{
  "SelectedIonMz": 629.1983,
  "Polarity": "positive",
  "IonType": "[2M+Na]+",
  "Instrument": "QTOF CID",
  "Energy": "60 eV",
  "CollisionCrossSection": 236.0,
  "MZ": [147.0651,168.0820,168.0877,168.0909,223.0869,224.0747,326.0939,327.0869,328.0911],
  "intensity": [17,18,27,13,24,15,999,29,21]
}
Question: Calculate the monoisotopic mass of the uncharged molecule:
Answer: 303.1041
Question: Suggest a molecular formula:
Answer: C15H17N3O2S
Question: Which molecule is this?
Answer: 3-{[2-(3-methylbutyl)-1,3-thiazol-4-yl]methyl}-2H,3H-[1,3]oxazolo[4,5-b]pyridin-2-one
Question: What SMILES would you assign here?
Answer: CC(C)CCc1nc(Cn2c(=O)oc3cccnc32)cs1
